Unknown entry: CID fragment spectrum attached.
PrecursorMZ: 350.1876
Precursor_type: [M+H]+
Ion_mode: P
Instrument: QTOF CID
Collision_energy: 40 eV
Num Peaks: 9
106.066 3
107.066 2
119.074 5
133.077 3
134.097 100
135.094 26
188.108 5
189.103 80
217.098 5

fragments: 217.098 C12H13N2O2+; 189.103 C11H13N2O+; 188.108 C12H14NO+; 135.094 C8H11N2+; 134.097 C9H12N+; 119.074 C8H9N+
formula: C21H23N3O2
rdbe: 12
groups: amide, lactam, benzene ring, pyridine
smiles: CCc1ccc(N2CC(C(=O)N3CCCc4ncccc43)CC2=O)cc1
